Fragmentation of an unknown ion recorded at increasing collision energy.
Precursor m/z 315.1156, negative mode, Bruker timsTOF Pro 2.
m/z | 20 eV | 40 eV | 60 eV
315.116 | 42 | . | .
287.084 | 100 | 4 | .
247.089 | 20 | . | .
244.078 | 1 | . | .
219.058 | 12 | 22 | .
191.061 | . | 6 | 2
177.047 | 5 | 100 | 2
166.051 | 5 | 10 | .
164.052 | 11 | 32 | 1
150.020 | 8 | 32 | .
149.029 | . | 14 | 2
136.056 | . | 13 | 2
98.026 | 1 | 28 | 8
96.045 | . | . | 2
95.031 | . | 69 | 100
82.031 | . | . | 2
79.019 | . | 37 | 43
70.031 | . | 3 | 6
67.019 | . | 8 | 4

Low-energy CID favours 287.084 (C15H12FN2O3-), whereas high-energy CID favours 95.031 (C6H4F-).
How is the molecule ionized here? [M-H]-
What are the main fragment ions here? 287.084 C15H12FN2O3-, 247.089 C13H12FN2O2-, 219.058 C11H8FN2O2-, 177.047 C9H6FN2O-, 164.052 C9H7FNO-, 150.020 C7H4NO3-, 149.029 C8H4FNO-, 136.056 C8H7FN-
What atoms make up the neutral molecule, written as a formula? C17H17FN2O3
Proposed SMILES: O=C(CNC(=O)c1ccco1)NC1(c2ccc(F)cc2)CCC1
